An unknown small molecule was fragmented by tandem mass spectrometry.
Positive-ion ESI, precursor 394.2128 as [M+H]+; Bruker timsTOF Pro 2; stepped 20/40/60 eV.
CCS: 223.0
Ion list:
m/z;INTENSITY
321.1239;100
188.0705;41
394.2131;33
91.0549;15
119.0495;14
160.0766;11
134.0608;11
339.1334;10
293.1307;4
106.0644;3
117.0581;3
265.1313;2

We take [M+H]+, so the intact neutral weighs 394.2128 - 1.0073 = 393.2055 Da.
Against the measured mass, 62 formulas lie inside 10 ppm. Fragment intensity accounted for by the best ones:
C23H27N3O3 +0.7 ppm, 95%
C17H28N7O2P +3.3 ppm, 96%
C21H32NO4P -3.5 ppm, 96%
C16H24FN9O2 +4.6 ppm, 96%
C21H24FN7 -5.6 ppm, 96%
Fragments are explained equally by C23H27N3O3 and C21H24FN7; identified formula C23H27N3O3 (+0.7 ppm, RDBE 12).
Fragment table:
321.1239 C19H17N2O3+, loss of C4H11N
188.0705 C11H10NO2+, loss of C12H18N2O
160.0766 C10H10NO+, loss of C13H18N2O2
134.0608 C8H8NO+, loss of C15H20N2O2
119.0495 C8H7O+, loss of C15H21N3O2
106.0644 C7H8N+, loss of C16H20N2O3
91.0549 C7H7+, loss of C16H21N3O3; benzyl/tropylium
Structural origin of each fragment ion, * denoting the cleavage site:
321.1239 *C(=O)c1cccc(CNC(=O)c2ccc3c(c2)NC(=O)C3(C)C)c1
188.0705 *C(=O)c1ccc2c(c1)NC(=O)C2(C)C
160.0766 *c1ccc2c(c1)NC(=O)C2(C)C
119.0495 *Cc1cccc(C(*)=O)c1
Assigned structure CCC(C)NC(=O)c1cccc(CNC(=O)c2ccc3c(c2)NC(=O)C3(C)C)c1; molecular formula C23H27N3O3.
